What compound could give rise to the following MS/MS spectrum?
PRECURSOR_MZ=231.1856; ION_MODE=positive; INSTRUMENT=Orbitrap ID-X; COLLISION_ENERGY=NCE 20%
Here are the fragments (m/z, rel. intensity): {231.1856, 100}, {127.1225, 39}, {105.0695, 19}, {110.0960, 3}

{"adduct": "[M+H]+", "fragments": "127.1225 C7H15N2+; 110.0960 C7H12N+; 105.0695 C8H9+", "formula": "C15H22N2", "groups": "secondary amine; tertiary amine; benzene ring; piperidine", "smiles": "CC(NC1CN2CCC1CC2)c1ccccc1"}
